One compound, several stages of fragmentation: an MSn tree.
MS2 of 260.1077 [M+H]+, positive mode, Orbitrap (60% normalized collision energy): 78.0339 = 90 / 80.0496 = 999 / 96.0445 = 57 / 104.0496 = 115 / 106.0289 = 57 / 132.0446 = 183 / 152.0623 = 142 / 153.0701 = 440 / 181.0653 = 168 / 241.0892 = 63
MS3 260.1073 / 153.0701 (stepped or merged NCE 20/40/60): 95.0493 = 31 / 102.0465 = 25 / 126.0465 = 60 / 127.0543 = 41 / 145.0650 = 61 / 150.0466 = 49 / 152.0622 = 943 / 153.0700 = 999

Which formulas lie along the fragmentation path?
C18H14NO+, minus C6H5NO gives C12H9+
1. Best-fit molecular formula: C18H13NO
2. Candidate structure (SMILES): O=C(C=Cc1ccc2ccccc2c1)c1cccnc1
